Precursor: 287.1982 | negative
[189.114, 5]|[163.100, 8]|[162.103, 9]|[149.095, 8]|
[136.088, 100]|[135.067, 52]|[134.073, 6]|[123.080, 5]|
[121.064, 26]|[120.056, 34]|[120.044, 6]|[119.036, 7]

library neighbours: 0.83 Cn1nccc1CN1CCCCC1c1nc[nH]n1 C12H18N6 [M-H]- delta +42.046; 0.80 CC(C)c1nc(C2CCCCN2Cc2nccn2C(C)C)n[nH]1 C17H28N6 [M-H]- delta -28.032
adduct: [M-H]-
formula: C15H24N6
fragments: 136.088 C7H10N3-; 135.067 C6H7N4-; 120.056 C6H6N3-
groups: tertiary amine; piperidine; pyrazole
smiles: CC(C)c1nc(C2CCCCN2Cc2ccnn2C)n[nH]1
name: 1-[(1-methyl-1H-pyrazol-5-yl)methyl]-2-[5-(propan-2-yl)-1H-1,2,4-triazol-3-yl]piperidine
instrument: Bruker timsTOF Pro 2
collision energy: 60 eV
ccs: 185.8
